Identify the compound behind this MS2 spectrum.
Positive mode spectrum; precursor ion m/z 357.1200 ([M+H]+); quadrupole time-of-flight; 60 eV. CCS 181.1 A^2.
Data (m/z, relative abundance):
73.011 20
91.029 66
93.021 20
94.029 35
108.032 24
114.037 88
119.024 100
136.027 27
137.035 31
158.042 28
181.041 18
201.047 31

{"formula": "C15H18F2N4O2S", "smiles": "Cc1cnc(CCN(C)C(=O)Nc2cccc(OCC(F)F)n2)s1"}
